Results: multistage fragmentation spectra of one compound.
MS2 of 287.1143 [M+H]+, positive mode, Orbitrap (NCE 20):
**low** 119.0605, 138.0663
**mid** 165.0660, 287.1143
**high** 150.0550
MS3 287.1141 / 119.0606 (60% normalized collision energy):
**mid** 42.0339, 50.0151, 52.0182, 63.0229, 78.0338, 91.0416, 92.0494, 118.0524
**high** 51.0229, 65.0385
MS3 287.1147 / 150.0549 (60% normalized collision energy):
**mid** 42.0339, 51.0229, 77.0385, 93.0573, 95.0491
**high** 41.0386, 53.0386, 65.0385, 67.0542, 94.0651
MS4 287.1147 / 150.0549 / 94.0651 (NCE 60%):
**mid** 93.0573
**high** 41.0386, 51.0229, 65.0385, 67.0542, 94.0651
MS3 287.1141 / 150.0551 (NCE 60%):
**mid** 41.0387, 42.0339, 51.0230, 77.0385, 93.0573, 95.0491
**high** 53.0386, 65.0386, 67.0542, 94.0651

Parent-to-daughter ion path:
C14H15N4O3+, minus C7H8N2O3 gives C7H7N2+
C14H15N4O3+, minus C6H7N3O gives C8H8NO2+, minus C2O2 gives C6H8N+
formula: C14H14N4O3
smiles: Cc1ncc(CO)c(C=NNC(=O)c2ccncc2)c1O
name: Pyridoxal isonicotinoyl hydrazone
